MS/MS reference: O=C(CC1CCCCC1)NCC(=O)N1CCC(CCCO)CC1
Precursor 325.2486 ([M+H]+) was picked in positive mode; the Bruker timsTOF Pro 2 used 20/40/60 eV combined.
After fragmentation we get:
mz,intensity,formula
144.139,100,C8H18NO+
201.160,28,C10H21N2O2+
97.102,7,C7H13+
325.250,6,C18H33N2O3+
125.097,6,C8H13O+
182.118,5,C10H16NO2+
154.123,2,C9H16NO+
